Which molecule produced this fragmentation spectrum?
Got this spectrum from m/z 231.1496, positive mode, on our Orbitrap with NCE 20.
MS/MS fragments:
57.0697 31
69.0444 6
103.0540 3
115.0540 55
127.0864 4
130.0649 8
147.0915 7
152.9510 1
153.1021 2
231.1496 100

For [M+H]+ the neutral molecule weighs 231.1496 - 1.0073 = 230.1423.
At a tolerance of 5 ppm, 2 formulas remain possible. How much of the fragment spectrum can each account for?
C14H18N2O +1.8 ppm, 99%
C11H19FN2O2 -3.2 ppm, 36%
Note: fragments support C14H18N2O best. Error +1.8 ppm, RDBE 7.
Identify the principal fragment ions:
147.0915 C9H11N2+, loss of C5H8O
130.0649 C9H8N+, loss of C5H11NO
127.0864 C6H11N2O+, loss of C8H8
115.0540 C9H7+, loss of C5H12N2O
69.0444 C3H5N2+, loss of C11H14O
57.0697 C4H9+, loss of C10H10N2O; butyl cation
Proposed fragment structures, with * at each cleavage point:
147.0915 *N1N=CCC1c1ccccc1
130.0649 *N=CCC(*)c1ccccc1
127.0864 *C=NN(*)C(=O)C(C)(C)C
69.0444 *C1CC=NN1*
Spectrum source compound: CC(C)(C)C(=O)N1N=CCC1c1ccccc1, C14H18N2O.
